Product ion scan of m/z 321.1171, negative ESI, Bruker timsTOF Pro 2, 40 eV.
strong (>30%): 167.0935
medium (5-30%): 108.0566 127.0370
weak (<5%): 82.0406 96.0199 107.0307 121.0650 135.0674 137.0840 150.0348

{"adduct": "[M-H]-", "formula": "C15H16F2N4O2", "groups": "amide, benzene ring, aryl fluoride", "smiles": "O=C(Cc1cc(F)ccc1F)NCC1CCOC1c1ncn[nH]1"}
